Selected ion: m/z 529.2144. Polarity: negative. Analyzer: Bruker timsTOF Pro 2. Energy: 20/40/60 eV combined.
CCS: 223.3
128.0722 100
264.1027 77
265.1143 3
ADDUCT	[2M-H]-
FORMULA	C14H16FNO3
SMILES	c1cc(CC(=O)N2CCCCC2C(=O)O)ccc1F
NAME	(2R)-1-[2-(4-fluorophenyl)acetyl]piperidine-2-carboxylic acid
